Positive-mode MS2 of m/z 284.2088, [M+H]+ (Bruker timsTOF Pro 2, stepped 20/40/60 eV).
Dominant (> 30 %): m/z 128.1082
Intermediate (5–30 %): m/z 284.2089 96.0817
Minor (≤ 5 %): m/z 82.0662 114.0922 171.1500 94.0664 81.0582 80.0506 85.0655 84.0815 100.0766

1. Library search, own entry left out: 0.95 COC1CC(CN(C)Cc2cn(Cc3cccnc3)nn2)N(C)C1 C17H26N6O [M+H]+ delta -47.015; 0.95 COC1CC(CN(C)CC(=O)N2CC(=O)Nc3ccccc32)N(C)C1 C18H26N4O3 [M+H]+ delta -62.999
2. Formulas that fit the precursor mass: C10H26FN5O3 (-1.6 ppm), C13H25N5O2 (+2.5 ppm), C8H26ClN9 (+5.5 ppm)
3. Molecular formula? C13H25N5O2
4. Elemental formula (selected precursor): C13H26N5O2+
5. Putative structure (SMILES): COC1CC(CN(C)Cc2nc(N(C)C)no2)N(C)C1
